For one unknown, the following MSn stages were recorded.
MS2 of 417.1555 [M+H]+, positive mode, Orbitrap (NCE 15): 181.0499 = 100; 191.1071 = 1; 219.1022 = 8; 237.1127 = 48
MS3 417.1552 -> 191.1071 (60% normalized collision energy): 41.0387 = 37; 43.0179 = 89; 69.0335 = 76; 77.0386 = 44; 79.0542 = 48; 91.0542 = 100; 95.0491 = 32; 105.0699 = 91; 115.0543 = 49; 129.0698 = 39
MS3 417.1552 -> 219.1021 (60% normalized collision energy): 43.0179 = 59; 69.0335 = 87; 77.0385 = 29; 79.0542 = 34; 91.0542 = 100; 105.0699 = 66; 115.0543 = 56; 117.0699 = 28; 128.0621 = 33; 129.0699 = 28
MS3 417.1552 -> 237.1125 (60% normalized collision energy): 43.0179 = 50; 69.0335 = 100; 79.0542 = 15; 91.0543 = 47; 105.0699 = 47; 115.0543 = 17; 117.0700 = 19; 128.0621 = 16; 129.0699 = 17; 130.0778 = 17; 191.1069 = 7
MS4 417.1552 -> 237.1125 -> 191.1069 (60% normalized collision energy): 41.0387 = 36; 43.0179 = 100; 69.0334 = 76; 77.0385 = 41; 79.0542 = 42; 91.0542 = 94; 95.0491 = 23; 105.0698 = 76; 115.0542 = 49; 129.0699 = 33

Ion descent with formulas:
C22H25O8+ -(C10H10O6)-> C12H15O2+
C22H25O8+ -(C9H10O5)-> C13H15O3+
C22H25O8+ -(C9H8O4)-> C13H17O4+ -(CH2O2)-> C12H15O2+
- Proposed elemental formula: C22H24O8
- In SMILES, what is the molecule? CC=CC1=CC2=C(CO1)C(=O)C(C)(O)C(OC(=O)c1c(O)cc(OC)c(O)c1C)C2
